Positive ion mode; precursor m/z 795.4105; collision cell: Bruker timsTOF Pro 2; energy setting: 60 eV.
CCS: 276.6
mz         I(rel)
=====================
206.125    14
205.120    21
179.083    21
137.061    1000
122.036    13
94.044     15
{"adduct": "[2M+H]+", "formula": "C22H27N3O4", "groups": "amide; methoxy; secondary amine; benzene ring; pyrrolidine", "smiles": "C1C2CNC1C2c1ocnc1C(=O)NCc1ccc(OC2CCCC2)c(OC)c1"}
